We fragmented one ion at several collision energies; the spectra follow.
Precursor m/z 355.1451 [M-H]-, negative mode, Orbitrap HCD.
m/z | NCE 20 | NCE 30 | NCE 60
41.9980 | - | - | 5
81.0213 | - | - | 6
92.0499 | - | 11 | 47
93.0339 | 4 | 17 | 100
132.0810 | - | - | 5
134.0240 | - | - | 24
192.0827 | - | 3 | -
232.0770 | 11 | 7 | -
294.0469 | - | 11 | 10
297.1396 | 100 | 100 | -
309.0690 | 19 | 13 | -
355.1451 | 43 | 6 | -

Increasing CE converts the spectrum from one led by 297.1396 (C18H18FN2O-) to one led by 93.0339 (C6H5O-).
- Composition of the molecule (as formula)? C20H21FN2O3
- Proposed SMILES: O=C(COc1ccccc1)NCC1CC(=O)N(Cc2ccc(F)cc2)C1
